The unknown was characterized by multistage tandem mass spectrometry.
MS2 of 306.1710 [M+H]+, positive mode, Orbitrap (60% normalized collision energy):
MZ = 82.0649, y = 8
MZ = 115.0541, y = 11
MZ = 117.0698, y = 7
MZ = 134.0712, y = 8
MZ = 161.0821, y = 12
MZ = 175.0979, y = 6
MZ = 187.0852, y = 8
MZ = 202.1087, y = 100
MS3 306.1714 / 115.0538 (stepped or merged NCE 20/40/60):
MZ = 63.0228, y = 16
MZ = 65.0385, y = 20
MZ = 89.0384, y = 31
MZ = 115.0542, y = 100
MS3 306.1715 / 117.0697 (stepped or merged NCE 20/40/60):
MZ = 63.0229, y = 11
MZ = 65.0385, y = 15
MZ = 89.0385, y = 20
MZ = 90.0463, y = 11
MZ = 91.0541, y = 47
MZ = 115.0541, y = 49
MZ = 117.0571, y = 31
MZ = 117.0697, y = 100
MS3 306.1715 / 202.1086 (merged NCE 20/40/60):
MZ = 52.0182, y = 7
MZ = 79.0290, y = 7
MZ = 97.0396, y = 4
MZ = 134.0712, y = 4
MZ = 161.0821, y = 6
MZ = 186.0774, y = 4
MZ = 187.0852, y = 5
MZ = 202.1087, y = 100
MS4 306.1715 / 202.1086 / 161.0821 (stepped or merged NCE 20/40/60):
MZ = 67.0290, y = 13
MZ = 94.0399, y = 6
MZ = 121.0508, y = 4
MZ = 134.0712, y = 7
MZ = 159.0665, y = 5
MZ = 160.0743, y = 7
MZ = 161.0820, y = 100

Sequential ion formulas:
C18H20N5+, minus C9H13N5 gives C9H7+
C18H20N5+, minus C9H11N5 gives C9H9+
C18H20N5+, minus C8H8 gives C10H12N5+, minus C2H3N gives C8H9N4+
Which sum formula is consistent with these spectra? C18H19N5. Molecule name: 2-[3-(3,5-dimethyl-1H-pyrazol-1-yl)pyrazin-2-yl]-1,2,3,4-tetrahydroisoquinoline. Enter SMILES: c1(C)cc(C)nn1-c1nccnc1N1CCc2ccccc2C1.
